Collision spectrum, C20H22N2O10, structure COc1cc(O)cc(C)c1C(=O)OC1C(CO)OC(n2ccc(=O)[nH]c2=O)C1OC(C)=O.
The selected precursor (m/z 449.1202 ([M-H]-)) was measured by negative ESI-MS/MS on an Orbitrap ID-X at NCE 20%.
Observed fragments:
m_z = [111.020,181.051,346.091,389.097,406.112,449.118,137.061,225.051,182.046,243.062,293.102,200.057]
i = [1.00,0.74,0.18,0.14,0.14,0.12,0.06,0.06,0.06,0.06,0.02,0.02]
